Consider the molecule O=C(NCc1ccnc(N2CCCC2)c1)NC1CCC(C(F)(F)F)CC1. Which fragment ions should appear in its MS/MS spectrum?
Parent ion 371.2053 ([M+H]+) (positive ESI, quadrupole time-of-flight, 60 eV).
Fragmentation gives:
mz: 120.069 | height: 3.7
mz: 133.040 | height: 7.8 | assignment: C7H5N2O+
mz: 133.076 | height: 2.7 | assignment: C8H9N2+
mz: 149.108 | height: 4.2
mz: 150.067 | height: 6.1 | assignment: C7H8N3O+
mz: 161.108 | height: 2.5 | assignment: C10H13N2+
mz: 162.067 | height: 81.3 | assignment: C8H8N3O+
mz: 162.116 | height: 6.8
mz: 176.119 | height: 3.7
mz: 178.134 | height: 3.7 | assignment: C10H16N3+
mz: 202.098 | height: 52.0 | assignment: C11H12N3O+
mz: 204.114 | height: 100.0 | assignment: C11H14N3O+
